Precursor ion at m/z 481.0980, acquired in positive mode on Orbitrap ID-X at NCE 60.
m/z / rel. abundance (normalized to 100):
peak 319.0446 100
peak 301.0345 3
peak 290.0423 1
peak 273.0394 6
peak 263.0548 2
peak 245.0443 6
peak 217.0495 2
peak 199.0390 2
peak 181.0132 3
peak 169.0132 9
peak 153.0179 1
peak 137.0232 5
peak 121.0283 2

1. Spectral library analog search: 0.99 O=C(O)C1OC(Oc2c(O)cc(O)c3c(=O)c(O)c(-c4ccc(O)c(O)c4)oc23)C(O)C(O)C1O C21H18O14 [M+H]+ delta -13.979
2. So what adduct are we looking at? [M+H]+
3. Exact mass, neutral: 480.0904
4. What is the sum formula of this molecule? C21H20O13
5. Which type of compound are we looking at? Phenylpropanoids and polyketides / Flavonoids
6. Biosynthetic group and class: Shikimates and Phenylpropanoids / Flavonoids
7. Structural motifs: phenol; alcohol; glycoside; benzene ring
8. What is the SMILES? O=c1c(O)c(-c2ccc(O)c(O)c2)oc2c(OC3OC(CO)C(O)C(O)C3O)c(O)cc(O)c12
9. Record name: Gossypin
